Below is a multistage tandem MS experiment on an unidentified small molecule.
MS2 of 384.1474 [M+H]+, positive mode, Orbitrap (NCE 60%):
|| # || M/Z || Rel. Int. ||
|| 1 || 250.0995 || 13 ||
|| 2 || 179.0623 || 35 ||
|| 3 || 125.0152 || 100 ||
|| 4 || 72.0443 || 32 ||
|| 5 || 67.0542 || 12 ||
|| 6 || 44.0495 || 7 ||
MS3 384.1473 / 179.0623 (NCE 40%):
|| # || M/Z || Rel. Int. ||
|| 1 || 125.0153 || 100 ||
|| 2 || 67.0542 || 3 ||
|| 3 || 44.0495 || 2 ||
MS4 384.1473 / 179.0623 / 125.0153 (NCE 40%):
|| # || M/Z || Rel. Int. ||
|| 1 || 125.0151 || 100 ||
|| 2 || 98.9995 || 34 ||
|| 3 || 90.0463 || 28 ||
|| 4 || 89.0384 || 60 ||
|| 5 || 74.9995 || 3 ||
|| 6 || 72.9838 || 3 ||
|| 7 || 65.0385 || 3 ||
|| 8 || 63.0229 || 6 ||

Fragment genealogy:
C21H23ClN3O2+, minus C10H11N3O2 gives C11H12Cl+, minus C4H6 gives C7H6Cl+
From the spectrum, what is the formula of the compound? C21H22ClN3O2. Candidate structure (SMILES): O=C(NCCn1cc(-c2ccco2)cn1)C1(c2ccc(Cl)cc2)CCCC1.
